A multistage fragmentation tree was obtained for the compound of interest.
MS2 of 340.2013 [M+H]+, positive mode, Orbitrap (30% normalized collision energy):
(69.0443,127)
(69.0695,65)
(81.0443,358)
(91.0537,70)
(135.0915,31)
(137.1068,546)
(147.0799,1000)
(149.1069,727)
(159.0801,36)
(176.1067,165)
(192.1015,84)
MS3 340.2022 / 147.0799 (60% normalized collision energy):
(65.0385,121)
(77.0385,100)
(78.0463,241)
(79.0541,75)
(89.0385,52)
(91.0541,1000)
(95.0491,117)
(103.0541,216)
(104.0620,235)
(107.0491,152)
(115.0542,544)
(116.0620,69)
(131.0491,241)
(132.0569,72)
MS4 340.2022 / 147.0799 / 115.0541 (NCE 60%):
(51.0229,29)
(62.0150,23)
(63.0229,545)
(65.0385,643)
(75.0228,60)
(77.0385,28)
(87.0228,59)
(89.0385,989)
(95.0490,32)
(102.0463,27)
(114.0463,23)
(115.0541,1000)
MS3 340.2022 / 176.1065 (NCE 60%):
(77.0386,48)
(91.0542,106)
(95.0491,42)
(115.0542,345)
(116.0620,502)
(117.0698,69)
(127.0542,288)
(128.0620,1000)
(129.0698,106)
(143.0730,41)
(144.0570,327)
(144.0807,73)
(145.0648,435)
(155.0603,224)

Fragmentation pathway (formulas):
C20H26N3O2+, minus C10H15N3O gives C10H11O+, minus CH4O gives C9H7+
C20H26N3O2+, minus C9H12N2O gives C11H14NO+
Q: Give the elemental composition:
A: C20H25N3O2
Q: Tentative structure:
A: COc1cccc2c1C(C(=O)NCc1cnn(CC3CCC3)c1)CC2
